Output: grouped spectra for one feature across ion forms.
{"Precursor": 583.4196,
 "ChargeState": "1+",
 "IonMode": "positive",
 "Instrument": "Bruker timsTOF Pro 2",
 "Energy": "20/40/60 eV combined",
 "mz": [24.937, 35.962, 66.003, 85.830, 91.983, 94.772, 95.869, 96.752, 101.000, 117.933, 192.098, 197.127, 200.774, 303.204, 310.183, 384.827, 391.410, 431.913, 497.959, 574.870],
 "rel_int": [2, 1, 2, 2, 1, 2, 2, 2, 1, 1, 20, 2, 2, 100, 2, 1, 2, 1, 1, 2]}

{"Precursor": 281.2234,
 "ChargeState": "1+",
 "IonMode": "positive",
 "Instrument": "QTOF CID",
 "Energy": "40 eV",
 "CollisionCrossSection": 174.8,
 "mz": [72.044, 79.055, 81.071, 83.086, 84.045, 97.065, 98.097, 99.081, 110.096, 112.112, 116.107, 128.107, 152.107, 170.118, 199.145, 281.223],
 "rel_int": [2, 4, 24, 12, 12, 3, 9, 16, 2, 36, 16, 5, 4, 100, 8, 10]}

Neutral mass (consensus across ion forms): 280.2152 from 583.4196 as [2M+Na]+; 280.2161 from 281.2234 as [M+H]+
{"formula": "C16H28N2O2", "fragments": "from the [M+H]+ precursor, 170.118 C9H16NO2+, 116.107 C6H14NO+, 112.112 C7H14N+, 99.081 C6H11O+, 81.071 C6H9+", "smiles": "O=C(NCC1CCCOC1)C1CN(C2CCCCC2)C1", "name": "1-cyclohexyl-N-[(oxan-3-yl)methyl]azetidine-3-carboxamide"}
